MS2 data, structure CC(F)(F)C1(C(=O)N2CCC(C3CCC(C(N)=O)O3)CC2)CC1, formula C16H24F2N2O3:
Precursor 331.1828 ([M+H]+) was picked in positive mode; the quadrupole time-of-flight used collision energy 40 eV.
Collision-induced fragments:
m, 5-30%: 84.091 164.123
s, >30%: 170.097 [C12H12N+] 147.067 [C9H9NO+] 67.055 [C5H7+] 311.177 [C16H24FN2O3+] 263.142 77.042 243.150 148.114 165.096 291.172 [C16H23N2O3+]
Ion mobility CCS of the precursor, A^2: 162.0
